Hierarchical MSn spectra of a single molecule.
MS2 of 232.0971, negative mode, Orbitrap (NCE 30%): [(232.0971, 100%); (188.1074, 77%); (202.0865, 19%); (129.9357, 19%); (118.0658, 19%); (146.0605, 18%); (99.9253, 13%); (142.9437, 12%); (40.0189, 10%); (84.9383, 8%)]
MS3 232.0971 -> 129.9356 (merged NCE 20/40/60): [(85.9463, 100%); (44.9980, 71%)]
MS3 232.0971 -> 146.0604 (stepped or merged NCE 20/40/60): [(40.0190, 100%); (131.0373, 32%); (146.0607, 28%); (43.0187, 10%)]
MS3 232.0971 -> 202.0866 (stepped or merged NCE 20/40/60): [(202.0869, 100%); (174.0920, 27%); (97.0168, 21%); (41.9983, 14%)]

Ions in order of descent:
C13H14NO3- -(C4H6O2)-> C9H8NO-
C13H14NO3- -(CH2O)-> C12H12NO2-
{"adduct": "[M-H]-", "formula": "C13H15NO3", "smiles": "CC(c1ccccc1)N1CC(C(=O)O)CC1=O"}
